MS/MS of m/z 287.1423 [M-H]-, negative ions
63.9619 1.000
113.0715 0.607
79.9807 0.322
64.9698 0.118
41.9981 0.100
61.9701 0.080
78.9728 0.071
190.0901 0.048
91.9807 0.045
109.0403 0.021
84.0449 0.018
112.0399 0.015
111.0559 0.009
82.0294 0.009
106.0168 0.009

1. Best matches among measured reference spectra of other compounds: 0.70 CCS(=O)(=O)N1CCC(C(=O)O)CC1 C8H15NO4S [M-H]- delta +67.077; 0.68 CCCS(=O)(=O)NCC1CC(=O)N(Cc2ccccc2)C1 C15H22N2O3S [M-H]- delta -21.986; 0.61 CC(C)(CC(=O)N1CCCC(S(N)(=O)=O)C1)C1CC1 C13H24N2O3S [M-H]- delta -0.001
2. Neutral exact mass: 288.1508
3. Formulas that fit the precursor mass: C13H21FN2O4 (+3.6 ppm), C13H24N2O3S (-4.1 ppm), C11H23F3N2OS (+4.4 ppm), C11H18F2N6O (-5.0 ppm); 9 CHNOPSFCl formulas within 5 ppm
4. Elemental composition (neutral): C13H24N2O3S
5. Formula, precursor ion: C13H23N2O3S-
6. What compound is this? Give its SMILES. O=C1CC(CNS(=O)(=O)CCC2CCCCC2)CN1
7. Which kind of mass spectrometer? Orbitrap ID-X
8. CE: NCE 60
